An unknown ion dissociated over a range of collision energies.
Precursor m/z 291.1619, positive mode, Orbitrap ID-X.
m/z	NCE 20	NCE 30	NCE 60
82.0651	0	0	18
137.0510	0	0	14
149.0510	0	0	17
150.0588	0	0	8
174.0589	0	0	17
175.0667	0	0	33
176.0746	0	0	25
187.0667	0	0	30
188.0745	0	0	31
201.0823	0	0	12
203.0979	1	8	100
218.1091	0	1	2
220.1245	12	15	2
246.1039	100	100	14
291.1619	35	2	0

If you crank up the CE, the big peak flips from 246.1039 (C13H13FN3O+) to 203.0979 (C12H12FN2+).
{"adduct": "[M+H]+", "fragments": "246.1039 C13H13FN3O+; 220.1245 C12H15FN3+; 203.0979 C12H12FN2+; 201.0823 C12H10FN2+; 188.0745 C11H9FN2+; 187.0667 C11H8FN2+; 176.0746 C10H9FN2+; 175.0667 C10H8FN2+", "formula": "C15H19FN4O", "smiles": "Fc1cccc2[nH]c(C3CCN(C(=O)NCC)CC3)nc12"}
